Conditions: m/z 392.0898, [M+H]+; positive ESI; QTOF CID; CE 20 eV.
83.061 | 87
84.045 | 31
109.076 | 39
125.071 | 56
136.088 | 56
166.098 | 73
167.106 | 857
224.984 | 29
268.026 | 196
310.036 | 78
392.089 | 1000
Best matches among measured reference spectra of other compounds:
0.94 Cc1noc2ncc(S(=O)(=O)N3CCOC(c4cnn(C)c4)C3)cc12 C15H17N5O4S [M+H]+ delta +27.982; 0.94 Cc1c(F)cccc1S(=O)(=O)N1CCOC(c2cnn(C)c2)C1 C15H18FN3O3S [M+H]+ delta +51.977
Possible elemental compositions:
C17H18Cl2F3N3 (-1.2 ppm), C15H16F3N3O4S (+3.0 ppm), C18H10F5N5 (-8.0 ppm), C13H16F2N5O5P (-8.2 ppm); 166 CHNOPSFCl formulas within 10 ppm
What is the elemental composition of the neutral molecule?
C15H16F3N3O4S
Assign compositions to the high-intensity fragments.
310.036 C11H11F3NO4S+, 268.026 C9H9F3NO3S+, 125.071 C6H9N2O+, 109.076 C6H9N2+, 83.061 C4H7N2+
Assigned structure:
Cn1cc(C2CN(S(=O)(=O)c3ccccc3OC(F)(F)F)CCO2)cn1
Compound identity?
2-(1-methyl-1H-pyrazol-4-yl)-4-[2-(trifluoromethoxy)benzenesulfonyl]morpholine
